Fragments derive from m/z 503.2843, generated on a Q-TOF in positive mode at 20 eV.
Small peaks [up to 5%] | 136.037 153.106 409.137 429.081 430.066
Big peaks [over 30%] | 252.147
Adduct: [2M+H]+
Neutral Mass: 251.1382
Formula: C11H17N5O2
